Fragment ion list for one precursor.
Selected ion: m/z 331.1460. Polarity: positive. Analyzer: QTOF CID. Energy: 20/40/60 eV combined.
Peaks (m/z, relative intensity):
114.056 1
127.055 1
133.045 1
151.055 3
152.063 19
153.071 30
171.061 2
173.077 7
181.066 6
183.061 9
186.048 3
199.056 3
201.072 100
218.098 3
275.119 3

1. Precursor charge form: [M+H]+
2. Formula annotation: C18H19FN2O3
3. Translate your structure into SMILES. CCC(=O)NCC(=O)NCc1ccccc1Oc1ccccc1F
